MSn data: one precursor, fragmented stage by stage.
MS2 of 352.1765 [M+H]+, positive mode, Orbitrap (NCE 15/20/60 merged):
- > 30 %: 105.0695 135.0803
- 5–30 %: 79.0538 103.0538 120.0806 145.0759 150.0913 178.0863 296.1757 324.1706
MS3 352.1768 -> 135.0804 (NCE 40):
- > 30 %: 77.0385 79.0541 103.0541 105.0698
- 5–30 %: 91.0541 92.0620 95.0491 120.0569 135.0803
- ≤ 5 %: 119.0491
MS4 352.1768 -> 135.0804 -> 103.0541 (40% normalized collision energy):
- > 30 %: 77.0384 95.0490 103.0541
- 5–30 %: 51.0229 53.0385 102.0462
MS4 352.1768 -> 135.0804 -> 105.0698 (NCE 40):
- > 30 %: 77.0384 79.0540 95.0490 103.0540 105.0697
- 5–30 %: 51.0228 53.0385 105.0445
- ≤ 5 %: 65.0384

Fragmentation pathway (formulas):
C19H22N5O2+ -(C10H11N5O)-> C9H11O+ -(CH4O)-> C8H7+
C19H22N5O2+ -(C10H11N5O)-> C9H11O+ -(CH2O)-> C8H9+
What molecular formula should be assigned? C19H21N5O2. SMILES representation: COc1ccc(CCNC(=O)C(Cc2ccccc2)n2cnnn2)cc1.
